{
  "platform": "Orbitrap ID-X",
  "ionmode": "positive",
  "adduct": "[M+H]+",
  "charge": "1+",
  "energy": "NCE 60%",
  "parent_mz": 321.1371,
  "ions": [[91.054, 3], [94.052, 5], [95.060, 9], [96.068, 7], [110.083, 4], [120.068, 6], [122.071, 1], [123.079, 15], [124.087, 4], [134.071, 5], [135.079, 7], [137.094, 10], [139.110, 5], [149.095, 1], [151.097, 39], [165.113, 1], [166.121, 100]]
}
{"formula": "C15H20N4O2S", "smiles": "Cc1nc(N(C)C)nc(C)c1NS(=O)(=O)Cc1ccccc1"}
